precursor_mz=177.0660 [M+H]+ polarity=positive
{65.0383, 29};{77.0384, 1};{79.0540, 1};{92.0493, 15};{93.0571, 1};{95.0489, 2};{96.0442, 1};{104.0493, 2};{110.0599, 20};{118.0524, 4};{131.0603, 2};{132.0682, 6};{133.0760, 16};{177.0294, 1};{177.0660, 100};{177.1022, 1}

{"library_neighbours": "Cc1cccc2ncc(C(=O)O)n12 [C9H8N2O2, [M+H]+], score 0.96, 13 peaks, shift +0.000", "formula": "C9H8N2O2", "precursor_ion": "C9H9N2O2+", "fragments": "133.0760 C8H9N2+; 132.0682 C8H8N2+; 118.0524 C7H6N2+", "neutral_losses": "CO2 (carbon dioxide) to 133.0760", "smiles": "Cc1ccc2ncc(C(=O)O)n2c1", "instrument": "Orbitrap ID-X", "collision_energy": "stepped or merged NCE 20/45/60"}
